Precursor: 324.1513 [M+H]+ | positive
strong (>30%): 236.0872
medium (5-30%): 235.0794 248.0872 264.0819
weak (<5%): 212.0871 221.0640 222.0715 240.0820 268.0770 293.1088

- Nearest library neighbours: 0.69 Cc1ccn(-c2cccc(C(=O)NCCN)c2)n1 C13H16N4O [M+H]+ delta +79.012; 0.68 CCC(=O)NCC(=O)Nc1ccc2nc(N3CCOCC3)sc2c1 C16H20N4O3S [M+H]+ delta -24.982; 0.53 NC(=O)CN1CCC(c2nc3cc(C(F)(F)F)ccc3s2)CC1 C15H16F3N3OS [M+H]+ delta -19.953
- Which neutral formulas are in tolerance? C19H18FN3O (+2.0 ppm), C11H19F6N3O (+2.5 ppm), C9H16F3N9O (+3.2 ppm), C18H23ClFNO (-3.7 ppm); 20 CHNOPSFCl formulas within 5 ppm
- Which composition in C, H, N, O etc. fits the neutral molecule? C19H18FN3O
- How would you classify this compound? Indoles and derivatives / Indoles
- Which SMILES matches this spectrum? CNCc1ccc(-c2[nH]c3cc(F)cc4c3c2CCNC4=O)cc1
- What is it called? Rucaparib
- MS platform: Orbitrap ID-X
- Collision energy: NCE 60
